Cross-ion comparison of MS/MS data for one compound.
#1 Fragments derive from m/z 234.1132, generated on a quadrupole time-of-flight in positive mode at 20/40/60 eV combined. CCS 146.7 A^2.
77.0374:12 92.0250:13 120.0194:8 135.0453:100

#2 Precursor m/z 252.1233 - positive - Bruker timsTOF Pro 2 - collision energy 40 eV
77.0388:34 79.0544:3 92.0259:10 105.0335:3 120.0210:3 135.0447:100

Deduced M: 251.1165 from 234.1132 as [M+H-H2O]+; 251.1160 from 252.1233 as [M+H]+.
- Molecular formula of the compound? C13H17NO4
- Fragmentation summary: from the [M+H-H2O]+ precursor, 135.0453 C8H7O2+, 120.0194 C7H4O2+, 92.0250 C6H4O+, 77.0374 C6H5+
- Candidate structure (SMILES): COc1ccccc1C(=O)NC(C(=O)O)C(C)C
